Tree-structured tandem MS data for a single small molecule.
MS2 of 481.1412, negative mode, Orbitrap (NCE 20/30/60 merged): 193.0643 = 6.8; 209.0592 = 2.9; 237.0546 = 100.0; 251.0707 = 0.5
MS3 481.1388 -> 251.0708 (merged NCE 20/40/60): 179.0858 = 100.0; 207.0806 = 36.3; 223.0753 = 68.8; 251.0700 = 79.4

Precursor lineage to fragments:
C28H21N2O6- -(C12H10N2O3)-> C16H11O3-
ADDUCT: [M-H]-
FORMULA: C28H22N2O6
CLASS: Neoflavonoids / Neoflavones
SMILES: O=C(COc1ccc2c(-c3ccccc3)cc(=O)oc2c1)NC(Cc1c[nH]c2ccccc12)C(=O)O
